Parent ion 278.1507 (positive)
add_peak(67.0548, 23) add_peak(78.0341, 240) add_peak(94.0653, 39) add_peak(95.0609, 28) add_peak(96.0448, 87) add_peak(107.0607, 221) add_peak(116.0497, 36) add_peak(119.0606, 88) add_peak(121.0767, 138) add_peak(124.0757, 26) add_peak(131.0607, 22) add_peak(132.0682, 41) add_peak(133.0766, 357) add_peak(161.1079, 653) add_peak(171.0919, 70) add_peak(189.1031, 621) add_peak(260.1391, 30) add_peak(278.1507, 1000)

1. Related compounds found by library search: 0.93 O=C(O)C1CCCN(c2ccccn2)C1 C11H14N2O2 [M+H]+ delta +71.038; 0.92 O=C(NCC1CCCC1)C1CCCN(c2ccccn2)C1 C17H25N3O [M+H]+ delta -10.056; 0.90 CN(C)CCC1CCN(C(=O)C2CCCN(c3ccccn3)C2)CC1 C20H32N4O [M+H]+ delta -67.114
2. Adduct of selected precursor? [M+H]+
3. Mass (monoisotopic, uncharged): 277.1426
4. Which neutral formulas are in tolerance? C14H19N3O3 (+2.8 ppm), C12H21F2N3S (+3.6 ppm), C11H23N3O3S (-9.3 ppm); 12 CHNOPSFCl formulas within 10 ppm
5. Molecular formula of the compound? C14H19N3O3
6. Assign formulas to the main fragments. 189.1031 C11H13N2O+, 161.1079 C10H13N2+, 133.0766 C8H9N2+, 107.0607 C6H7N2+, 78.0341 C5H4N+
7. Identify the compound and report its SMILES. O=C(O)CCNC(=O)C1CCCN(c2ccccn2)C1
8. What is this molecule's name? 3-{[1-(pyridin-2-yl)piperidin-3-yl]formamido}propanoic acid
9. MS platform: Bruker timsTOF Pro 2
10. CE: 20/40/60 eV combined
11. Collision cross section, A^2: 162.2
